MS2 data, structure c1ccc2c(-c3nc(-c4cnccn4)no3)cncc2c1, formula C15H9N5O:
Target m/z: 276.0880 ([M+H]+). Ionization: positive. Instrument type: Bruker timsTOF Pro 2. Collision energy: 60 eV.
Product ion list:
74.0156 (0.03); 75.0233 (0.08)
77.0390 (0.19) [C6H5+]; 101.0393 (0.46)
102.0446 (0.28); 103.0418 (0.03)
127.0420 (0.02) [C9H5N+]; 128.0503 (1.00) [C9H6N+]
129.0579 (0.38) [C9H7N+]
